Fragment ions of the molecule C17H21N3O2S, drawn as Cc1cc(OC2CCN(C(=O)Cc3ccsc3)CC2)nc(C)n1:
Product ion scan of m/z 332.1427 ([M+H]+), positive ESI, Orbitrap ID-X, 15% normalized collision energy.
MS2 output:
(332.143,16) (249.069,2) (208.079,19) (166.032,8) (125.071,100) (84.081,4)
